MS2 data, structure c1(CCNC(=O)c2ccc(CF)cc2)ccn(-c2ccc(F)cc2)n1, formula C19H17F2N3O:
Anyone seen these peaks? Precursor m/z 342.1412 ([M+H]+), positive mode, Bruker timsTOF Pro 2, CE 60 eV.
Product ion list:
M/Z	RelativeIntensity	ion
83.029	18
89.039	2	C7H5+
109.045	100	C7H6F+
137.040	26	C8H6FO+
CCS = 181.9
